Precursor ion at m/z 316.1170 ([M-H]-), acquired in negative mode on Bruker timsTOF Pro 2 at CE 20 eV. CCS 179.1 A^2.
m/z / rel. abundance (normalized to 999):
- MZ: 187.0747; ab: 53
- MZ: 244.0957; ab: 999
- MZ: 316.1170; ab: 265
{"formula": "C15H18F3NO3", "smiles": "CN(CCC(=O)O)C(=O)c1ccc(C(C)(C)C(F)(F)F)cc1"}
